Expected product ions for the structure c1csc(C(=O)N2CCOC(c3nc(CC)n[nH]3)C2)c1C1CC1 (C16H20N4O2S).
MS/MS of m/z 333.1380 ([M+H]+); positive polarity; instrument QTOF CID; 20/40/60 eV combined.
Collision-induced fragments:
abundant (over 30%): 333.1385 [C16H21N4O2S+], 151.0217 [C8H7OS+], 123.0266 [C7H7S+]
less abundant (5 to 30%): 209.1037 [C9H13N4O2+], 79.0547, 77.0391
